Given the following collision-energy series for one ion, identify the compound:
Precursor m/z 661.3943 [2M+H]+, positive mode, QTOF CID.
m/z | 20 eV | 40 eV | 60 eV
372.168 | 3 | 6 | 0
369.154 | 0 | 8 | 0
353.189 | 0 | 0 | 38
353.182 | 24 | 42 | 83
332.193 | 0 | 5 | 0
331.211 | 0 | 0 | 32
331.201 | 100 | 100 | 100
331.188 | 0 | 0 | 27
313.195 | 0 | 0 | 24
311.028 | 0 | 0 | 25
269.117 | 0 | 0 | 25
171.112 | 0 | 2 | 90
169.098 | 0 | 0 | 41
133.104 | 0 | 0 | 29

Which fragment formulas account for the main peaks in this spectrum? 331.201 C19H27N2O3+; 169.098 C8H13N2O2+; 133.104 C10H13+
Molecular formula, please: C19H26N2O3
Connectivity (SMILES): Cc1cc(C)c(CC(=O)N2CCC(CN3CCOC3=O)C2)c(C)c1
Identify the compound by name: 3-({1-[2-(2,4,6-trimethylphenyl)acetyl]pyrrolidin-3-yl}methyl)-1,3-oxazolidin-2-one
